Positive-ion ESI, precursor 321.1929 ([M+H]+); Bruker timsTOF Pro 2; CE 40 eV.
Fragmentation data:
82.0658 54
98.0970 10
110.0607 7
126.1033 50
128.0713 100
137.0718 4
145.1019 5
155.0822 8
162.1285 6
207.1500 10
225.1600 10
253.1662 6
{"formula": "C16H24N4O3", "smiles": "CC(C)(C)c1cn(C2CC(C(=O)O)CC2NC(=O)C2CC2)nn1"}
